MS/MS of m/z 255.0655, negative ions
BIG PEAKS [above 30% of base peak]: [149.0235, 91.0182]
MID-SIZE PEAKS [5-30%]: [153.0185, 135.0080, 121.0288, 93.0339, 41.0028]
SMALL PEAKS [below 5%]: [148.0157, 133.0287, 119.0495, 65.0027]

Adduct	[M-H]-
Formula	C15H12O4
Fragments	149.0235 C8H5O3-, 135.0080 C7H3O3-, 121.0288 C7H5O2-, 93.0339 C6H5O-, 91.0182 C6H3O-
Class	Isoflavans
Np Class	Shikimates and Phenylpropanoids > Isoflavonoids
Name	s-dihydrodaidzein
Smiles	O=C1c2ccc(O)cc2OCC1c1ccc(O)cc1
Reported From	Pericopsis mooniana, Glycyrrhiza uralensis
Instrument	Orbitrap ID-X
Collision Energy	NCE 60
